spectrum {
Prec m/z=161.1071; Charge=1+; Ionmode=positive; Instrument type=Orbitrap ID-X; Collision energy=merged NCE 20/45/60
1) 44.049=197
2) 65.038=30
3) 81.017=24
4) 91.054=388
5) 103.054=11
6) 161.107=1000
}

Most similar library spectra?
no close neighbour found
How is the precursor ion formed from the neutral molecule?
[M+H]+
Deduce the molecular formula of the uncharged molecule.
C10H12N2
Can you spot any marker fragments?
91.054 = benzyl/tropylium
Name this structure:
2-(phenylmethyl)-4,5-dihydro-1H-imidazol-3-ium
Resolved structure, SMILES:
c1ccc(CC2=NCCN2)cc1
